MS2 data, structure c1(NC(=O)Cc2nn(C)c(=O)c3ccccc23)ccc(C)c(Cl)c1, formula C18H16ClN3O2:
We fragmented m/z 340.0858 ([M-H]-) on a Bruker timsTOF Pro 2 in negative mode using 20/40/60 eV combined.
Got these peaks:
102.035 146 C7H4N-
158.048 180
173.072 999 C10H9N2O-
199.051 29 C11H7N2O2-
340.086 112 C18H15ClN3O2-
Collision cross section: 195.9
